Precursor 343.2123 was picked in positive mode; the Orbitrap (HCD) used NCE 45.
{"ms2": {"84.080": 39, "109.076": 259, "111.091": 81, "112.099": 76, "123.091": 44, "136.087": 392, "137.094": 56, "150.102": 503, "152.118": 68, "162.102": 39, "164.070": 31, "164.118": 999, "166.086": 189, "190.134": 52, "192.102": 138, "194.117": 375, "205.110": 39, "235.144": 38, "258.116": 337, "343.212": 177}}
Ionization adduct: [M+H]+. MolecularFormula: C19H26N4O2. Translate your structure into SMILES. COc1cc(OC)cc(N2CCCN(c3cc(C)nc(C)n3)CC2)c1.
